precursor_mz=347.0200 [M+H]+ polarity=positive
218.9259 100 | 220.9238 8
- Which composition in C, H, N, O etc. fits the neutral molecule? C13H13BrF2N2O2
- Elemental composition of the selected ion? C13H14BrF2N2O2+
- Notes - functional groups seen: amide, benzene ring, pyrrolidine, aryl fluoride, aryl bromide
- Give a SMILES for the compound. CC1CN(C(=O)c2c(F)cc(Br)cc2F)CC1C(N)=O
- Instrument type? Bruker timsTOF Pro 2
- CE: 40 eV
- CCS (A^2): 164.8
